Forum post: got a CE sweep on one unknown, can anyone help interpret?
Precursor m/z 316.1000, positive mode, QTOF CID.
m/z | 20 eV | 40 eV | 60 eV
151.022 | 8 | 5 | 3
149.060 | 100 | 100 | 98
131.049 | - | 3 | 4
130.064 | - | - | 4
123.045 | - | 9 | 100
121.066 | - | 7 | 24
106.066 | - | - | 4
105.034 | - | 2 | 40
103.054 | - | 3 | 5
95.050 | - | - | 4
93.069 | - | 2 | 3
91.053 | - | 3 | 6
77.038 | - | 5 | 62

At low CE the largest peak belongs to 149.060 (C9H9O2+); by high CE, 123.045 (C7H7O2+) is largest.
Precursor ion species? [M+H]+. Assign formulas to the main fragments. 149.060 C9H9O2+; 123.045 C7H7O2+; 121.066 C8H9O+; 105.034 C7H5O+; 77.038 C6H5+. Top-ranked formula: C17H17NO3S. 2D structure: CSc1ccccc1C(=O)NCc1ccc2c(c1)OCCO2.
